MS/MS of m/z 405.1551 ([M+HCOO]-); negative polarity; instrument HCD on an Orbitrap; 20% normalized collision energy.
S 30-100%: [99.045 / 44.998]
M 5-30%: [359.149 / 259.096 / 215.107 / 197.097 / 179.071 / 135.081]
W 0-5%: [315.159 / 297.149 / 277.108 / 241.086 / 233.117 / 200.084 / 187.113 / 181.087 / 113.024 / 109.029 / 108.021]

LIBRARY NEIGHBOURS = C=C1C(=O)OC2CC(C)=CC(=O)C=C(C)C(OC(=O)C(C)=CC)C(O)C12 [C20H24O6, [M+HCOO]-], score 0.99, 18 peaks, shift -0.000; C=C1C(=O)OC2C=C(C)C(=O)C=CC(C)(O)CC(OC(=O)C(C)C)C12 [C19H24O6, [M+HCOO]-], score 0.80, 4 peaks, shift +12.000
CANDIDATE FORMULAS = C20H24O6 (-1.1 ppm), C11H26F2N6OS2 (-2.4 ppm), C17H16N10 (+2.7 ppm), C13H30ClN2O5P (-3.3 ppm); 38 CHNOPSFCl formulas within 5 ppm
FORMULA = C20H24O6
FRAGMENTS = 259.096 C15H15O4-; 215.107 C14H15O2-; 197.097 C14H13O-; 99.045 C5H7O2-; 44.998 CHO2-
RDBE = 9
SMILES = O=C(OC1C(C)=CC(=O)C=C(C)CC(O)C2C(=C)C(=O)OC12)C(C)=CC
